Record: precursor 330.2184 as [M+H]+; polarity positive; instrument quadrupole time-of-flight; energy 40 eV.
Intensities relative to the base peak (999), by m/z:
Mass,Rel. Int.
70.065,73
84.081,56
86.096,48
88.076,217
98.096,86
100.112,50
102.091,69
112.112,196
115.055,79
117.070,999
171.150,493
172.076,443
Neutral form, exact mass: 329.2103. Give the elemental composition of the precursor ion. C19H28N3O2+. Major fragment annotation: 172.076 C11H10NO+, 171.150 C9H19N2O+, 112.112 C7H14N+, 102.091 C5H12NO+, 98.096 C6H12N+, 88.076 C4H10NO+, 84.081 C5H10N+, 70.065 C4H8N+. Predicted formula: C19H27N3O2. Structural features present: alcohol, tertiary amine, benzene ring, piperazine. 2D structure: Cc1ccccc1-c1cnc(CN2CCN(CCO)C(C)(C)C2)o1.
